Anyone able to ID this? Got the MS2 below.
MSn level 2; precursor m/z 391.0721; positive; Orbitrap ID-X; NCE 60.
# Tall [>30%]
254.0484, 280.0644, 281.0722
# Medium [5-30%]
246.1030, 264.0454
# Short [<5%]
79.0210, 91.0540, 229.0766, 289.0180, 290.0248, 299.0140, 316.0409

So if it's [M+H]+, the molecule itself is 391.0721 - 1.0073 = 390.0648 Da.
Of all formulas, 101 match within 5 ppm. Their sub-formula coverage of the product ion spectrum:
C19H13F3N2O2S -0.4 ppm, 100%
C18H16Cl2N4O2 -0.5 ppm, 98%
C14H19N2O7PS -0.6 ppm, 100%
C13H15FN4O7S +0.7 ppm, 100%
Coverage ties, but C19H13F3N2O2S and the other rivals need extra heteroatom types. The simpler C18H16Cl2N4O2 is right (-0.5 ppm; RDBE 12).
The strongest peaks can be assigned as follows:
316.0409 C16H12Cl2N3+, loss of C2H5NO2
280.0644 C16H11ClN3+, loss of C2H6ClNO2
264.0454 C16H9ClN2+, loss of C2H8ClN2O2
254.0484 C14H9ClN3+, loss of C4H8ClNO2
246.1030 C16H12N3+, loss of C2H5Cl2NO2
Final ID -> Nc1ccc(-c2cc(Cl)c(Cl)c3[nH]c4c(c23)CN(C(=O)CO)CC4)cn1 | C18H16Cl2N4O2
How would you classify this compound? Indoles and derivatives / Indoles
